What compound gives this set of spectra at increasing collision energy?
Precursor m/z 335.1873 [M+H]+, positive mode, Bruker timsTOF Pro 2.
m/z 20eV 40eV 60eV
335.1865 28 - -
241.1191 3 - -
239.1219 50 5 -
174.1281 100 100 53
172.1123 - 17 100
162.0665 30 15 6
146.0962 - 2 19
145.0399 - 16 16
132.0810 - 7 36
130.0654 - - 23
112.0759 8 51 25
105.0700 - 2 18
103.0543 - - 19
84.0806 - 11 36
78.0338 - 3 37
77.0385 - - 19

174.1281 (C12H16N+) dominates at low energy and 172.1123 (C12H14N+) at high energy.
Formula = C20H22N4O
Smiles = CC(Nc1cc(=O)n2ccccc2n1)c1cccc(N2CCCC2)c1
